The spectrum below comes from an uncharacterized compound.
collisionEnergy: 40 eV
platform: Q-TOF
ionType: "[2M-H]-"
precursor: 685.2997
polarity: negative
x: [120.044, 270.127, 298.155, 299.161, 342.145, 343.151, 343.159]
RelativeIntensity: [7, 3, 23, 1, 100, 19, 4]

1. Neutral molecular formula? C18H21N3O4
2. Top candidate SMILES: CCn1nccc1C1OCCC1CNC(=O)c1cccc(C(=O)O)c1
